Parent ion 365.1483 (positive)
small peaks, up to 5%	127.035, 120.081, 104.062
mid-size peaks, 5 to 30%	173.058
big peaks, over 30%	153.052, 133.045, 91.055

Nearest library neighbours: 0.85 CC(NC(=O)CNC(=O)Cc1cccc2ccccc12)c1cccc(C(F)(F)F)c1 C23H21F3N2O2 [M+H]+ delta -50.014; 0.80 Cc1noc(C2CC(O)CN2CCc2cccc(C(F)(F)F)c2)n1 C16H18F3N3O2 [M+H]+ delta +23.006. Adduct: [M+H]+. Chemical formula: C19H19F3N2O2. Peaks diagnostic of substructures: 91.055 = benzyl/tropylium. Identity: 2-(2-phenylacetamido)-N-{1-[3-(trifluoromethyl)phenyl]ethyl}acetamide. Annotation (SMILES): O=C(Cc1ccccc1)NCC(=O)NC(C)c1cccc(C(F)(F)F)c1. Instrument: Bruker timsTOF Pro 2. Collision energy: 60 eV. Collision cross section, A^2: 186.8.
